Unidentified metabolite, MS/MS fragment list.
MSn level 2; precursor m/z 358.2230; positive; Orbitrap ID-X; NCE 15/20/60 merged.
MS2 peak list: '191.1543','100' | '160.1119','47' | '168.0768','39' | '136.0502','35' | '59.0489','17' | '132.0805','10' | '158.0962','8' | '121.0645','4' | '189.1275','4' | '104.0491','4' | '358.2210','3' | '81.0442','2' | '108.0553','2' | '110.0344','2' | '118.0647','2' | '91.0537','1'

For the [M+H]+ case the neutral comes to 358.2230 - 1.0073 = 357.2157 Da.
We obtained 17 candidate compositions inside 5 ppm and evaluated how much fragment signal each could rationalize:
C14H28ClN9 +0.3 ppm, 76%
C19H27N5O2 -2.1 ppm, 100%
C10H29FN9O2P -2.4 ppm, 64%
C17H26F3N5 +4.7 ppm, 63%
Only C19H27N5O2 explains m/z 59.0489, assigning it to C3H7O+; C14H28ClN9 does not.
We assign C19H27N5O2, which fits the MS/MS peaks best (-2.1 ppm; RDBE = 9).
Going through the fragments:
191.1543 C12H19N2+, loss of C7H9N3O2
168.0768 C7H10N3O2+, loss of C12H18N2
160.1119 C11H14N+, loss of C8H14N4O2
136.0502 C6H6N3O+, loss of C13H22N2O
59.0489 C3H7O+, loss of C16H21N5O
Verdict: COCCn1ccc(NC(=O)N(C)C2CCCN(c3ccccc3)C2)n1 (formula C19H27N5O2).
